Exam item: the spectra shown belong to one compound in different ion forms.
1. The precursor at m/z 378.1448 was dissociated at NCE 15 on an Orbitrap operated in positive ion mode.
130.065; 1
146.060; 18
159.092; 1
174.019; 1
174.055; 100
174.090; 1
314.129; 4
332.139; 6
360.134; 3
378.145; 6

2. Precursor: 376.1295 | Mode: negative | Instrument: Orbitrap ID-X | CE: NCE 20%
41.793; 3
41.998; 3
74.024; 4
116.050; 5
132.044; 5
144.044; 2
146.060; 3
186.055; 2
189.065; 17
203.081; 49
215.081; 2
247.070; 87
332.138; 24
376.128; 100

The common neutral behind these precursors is 377.1375 from 378.1448 as [M+H]+; 377.1368 from 376.1295 as [M-H]-.
Formula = C21H19N3O4
Fragments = from the [M-H]- precursor, 332.138 C20H18N3O2-; 247.070 C12H11N2O4-; 203.081 C11H11N2O2-; 189.065 C10H9N2O2-; 116.050 C8H6N-
Class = Organic acids and derivatives > Carboxylic acids and derivatives > Amino acids, peptides, and analogues
Smiles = O=C(CN1Cc2ccccc2C1=O)NC(Cc1c[nH]c2ccccc12)C(=O)O
